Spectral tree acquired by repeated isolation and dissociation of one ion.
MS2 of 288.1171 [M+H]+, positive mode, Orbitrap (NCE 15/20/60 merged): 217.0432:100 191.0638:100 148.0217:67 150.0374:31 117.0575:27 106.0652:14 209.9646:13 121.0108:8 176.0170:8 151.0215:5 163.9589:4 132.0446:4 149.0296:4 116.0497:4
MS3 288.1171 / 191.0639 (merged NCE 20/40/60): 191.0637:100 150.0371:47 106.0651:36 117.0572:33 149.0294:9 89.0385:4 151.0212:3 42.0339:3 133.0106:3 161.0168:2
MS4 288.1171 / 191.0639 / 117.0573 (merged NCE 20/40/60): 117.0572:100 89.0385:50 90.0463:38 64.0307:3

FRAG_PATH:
C15H18N3OS+, minus C5H7NO gives C10H11N2S+
FORMULA: C15H17N3OS
SMILES: Cc1nc(-c2ccccc2NC(=O)NC2CCC2)cs1
